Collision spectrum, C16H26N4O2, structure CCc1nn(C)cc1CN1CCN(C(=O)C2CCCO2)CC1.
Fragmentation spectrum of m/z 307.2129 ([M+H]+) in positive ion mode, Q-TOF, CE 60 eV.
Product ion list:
#1 Mz 80.0498 Int 4 [C5H6N+]
#2 Mz 81.0572 Int 2 [C5H7N+]
#3 Mz 82.0652 Int 7 [C5H8N+]
#4 Mz 94.0652 Int 2 [C6H8N+]
#5 Mz 95.0611 Int 18 [C5H7N2+]
#6 Mz 96.0813 Int 2 [C6H10N+]
#7 Mz 97.0764 Int 3 [C5H9N2+]
#8 Mz 107.0606 Int 3 [C6H7N2+]
#9 Mz 108.0687 Int 7 [C6H8N2+]
#10 Mz 123.0922 Int 100 [C7H11N2+]
Ion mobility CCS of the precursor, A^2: 178.3
